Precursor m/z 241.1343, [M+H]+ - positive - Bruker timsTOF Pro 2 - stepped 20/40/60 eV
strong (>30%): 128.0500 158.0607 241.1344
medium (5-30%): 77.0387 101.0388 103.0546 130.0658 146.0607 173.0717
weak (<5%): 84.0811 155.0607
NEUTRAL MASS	240.1263
PRECURSOR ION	C15H17N2O+
FRAGMENTS	158.0607 C10H8NO+, 130.0658 C9H8N+, 128.0500 C9H6N+
DIAGNOSTIC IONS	77.0387 = phenyl
FORMULA	C15H16N2O
RDBE	9
SMILES	O=C(NC1CCCC1)c1cnc2ccccc2c1
